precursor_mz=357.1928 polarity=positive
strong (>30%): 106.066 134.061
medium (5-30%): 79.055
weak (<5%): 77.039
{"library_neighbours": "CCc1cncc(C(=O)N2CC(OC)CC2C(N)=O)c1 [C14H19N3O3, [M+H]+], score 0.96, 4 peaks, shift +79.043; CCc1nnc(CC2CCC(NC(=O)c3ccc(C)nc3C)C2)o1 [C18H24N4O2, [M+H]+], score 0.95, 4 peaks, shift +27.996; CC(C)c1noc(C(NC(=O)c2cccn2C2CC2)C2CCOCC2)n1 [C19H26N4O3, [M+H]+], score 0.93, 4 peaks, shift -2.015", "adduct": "[M+H]+", "formula": "C19H24N4O3", "fragments": "134.061 C8H8NO+; 106.066 C7H8N+; 79.055 C6H7+", "rdbe": "10", "smiles": "n1c(C2CC2)noc1C1CC(O)C(CNC(=O)c2cccn2C2CC2)C1", "instrument": "Bruker timsTOF Pro 2", "collision_energy": "40 eV", "ccs": "194.0"}
